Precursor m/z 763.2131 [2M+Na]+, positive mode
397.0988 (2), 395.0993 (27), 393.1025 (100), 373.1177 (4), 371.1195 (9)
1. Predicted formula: C17H23ClN2O3S
2. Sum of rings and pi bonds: 7
3. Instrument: Bruker timsTOF Pro 2
4. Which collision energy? 40 eV
5. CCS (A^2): 254.0
